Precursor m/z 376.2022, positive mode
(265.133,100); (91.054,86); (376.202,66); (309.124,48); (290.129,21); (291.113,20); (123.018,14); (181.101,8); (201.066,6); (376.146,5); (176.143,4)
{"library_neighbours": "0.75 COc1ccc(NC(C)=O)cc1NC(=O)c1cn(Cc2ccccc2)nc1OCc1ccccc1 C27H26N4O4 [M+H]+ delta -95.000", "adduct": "[M+H]+", "formula": "C23H25N3O2", "diagnostic_ions": "91.054 = benzyl/tropylium", "rdbe": "13", "smiles": "O=C(NC1CCCC1)c1cn(Cc2ccccc2)nc1OCc1ccccc1", "instrument": "Orbitrap ID-X", "collision_energy": "NCE 20"}
